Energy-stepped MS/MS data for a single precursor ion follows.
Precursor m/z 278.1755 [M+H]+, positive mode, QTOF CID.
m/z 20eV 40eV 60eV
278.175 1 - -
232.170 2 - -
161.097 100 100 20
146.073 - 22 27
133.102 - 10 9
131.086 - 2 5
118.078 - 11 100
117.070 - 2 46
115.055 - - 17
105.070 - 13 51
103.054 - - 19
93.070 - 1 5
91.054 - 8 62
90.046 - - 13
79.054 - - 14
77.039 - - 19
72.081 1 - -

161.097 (C11H13O+) dominates at low energy and 118.078 (C9H10+) at high energy.
1. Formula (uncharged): C16H23NO3
2. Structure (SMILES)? c1cc(C(=O)NC(C(=O)O)C(C)C)ccc1C(C)(C)C
3. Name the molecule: 2-[(4-tert-butylphenyl)formamido]-3-methylbutanoic acid
